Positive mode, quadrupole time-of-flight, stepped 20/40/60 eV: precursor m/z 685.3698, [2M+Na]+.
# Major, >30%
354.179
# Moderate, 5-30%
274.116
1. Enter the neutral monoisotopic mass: 331.1896
2. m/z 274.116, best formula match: C12H17N3NaO3+
3. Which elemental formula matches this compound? C18H25N3O3
4. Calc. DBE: 8
5. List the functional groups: ester; amide; pyrazole
6. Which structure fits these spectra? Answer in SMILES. C1CCCC(NC(=O)Cn2cc(C(=O)OC3(C4CC4)CC3)cn2)C1
